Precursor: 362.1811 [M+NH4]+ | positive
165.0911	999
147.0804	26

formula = C16H24O8
fragments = 165.0911 C10H13O2+
class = Organooxygen compounds / Carbohydrates and carbohydrate conjugates
smiles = C1(O)C(O)C(CO)OC(OC(c2ccc(OC)cc2)C(C)O)C1O
instrument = Orbitrap ID-X
collision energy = NCE 20
